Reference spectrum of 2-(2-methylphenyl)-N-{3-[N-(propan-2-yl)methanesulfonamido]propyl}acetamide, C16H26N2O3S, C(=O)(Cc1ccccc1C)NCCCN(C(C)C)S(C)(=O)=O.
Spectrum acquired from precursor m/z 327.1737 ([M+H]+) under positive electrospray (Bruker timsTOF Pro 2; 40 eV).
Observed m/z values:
105.0702 999
108.0116 327
136.0431 327
153.0698 251
190.1233 86
150.0588 60
77.0386 38
178.0907 34
103.0543 28
79.0541 27
138.0383 25
